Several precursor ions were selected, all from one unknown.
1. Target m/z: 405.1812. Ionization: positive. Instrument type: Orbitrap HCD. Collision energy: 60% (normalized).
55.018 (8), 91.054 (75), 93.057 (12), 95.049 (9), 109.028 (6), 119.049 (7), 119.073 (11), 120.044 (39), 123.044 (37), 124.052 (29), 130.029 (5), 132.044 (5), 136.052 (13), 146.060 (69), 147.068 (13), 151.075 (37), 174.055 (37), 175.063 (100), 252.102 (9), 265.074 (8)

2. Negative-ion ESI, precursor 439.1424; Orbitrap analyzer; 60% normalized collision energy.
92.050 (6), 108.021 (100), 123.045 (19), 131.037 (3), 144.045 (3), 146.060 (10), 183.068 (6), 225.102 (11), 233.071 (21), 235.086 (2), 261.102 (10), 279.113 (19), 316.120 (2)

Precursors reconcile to 404.1739 from 405.1812 as [M+H]+, 404.1730 from 439.1424 as [M+Cl]-.
- Candidate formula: C24H24N2O4
- Major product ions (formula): from the [M+H]+ precursor, 175.063 C10H9NO2+; 151.075 C9H11O2+; 146.060 C9H8NO+; 120.044 C7H6NO+; 91.054 C7H7+
- Can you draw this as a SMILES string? COc1ccc(OC(C)C(=O)Nc2ccccc2C(=O)NCc2ccccc2)cc1
